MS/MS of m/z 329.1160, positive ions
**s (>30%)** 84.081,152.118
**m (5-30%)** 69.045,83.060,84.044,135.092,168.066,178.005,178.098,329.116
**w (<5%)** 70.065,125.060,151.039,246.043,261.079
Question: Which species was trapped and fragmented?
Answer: [M+H]+
Question: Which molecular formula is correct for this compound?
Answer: C17H17ClN4O
Question: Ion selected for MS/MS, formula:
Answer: C17H18ClN4O+
Question: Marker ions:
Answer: 84.081 = tetrahydropyridinium (piperidine type)
Question: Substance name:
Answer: 5-chloro-2-[2-(1H-imidazol-2-yl)piperidine-1-carbonyl]-1H-indole
Question: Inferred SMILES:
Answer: O=C(c1cc2cc(Cl)ccc2[nH]1)N1CCCCC1c1ncc[nH]1
Question: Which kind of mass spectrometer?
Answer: Orbitrap ID-X
Question: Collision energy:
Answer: NCE 30
